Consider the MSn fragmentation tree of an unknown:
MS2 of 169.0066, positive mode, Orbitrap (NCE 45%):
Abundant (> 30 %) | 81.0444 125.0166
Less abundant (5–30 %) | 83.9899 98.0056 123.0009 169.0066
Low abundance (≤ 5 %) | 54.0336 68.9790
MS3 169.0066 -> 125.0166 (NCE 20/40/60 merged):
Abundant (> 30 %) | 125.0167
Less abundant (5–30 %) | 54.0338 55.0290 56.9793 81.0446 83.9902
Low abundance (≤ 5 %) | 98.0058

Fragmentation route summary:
C6H5N2O2S+ -(CO2)-> C5H5N2S+
1. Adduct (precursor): [M+H]+
2. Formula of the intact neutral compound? C6H4N2O2S
3. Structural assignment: O=C(O)c1cn2ccnc2s1
4. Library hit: IMIDAZO[2,1-B]THIAZOLE-2-CARBOXYLIC ACID
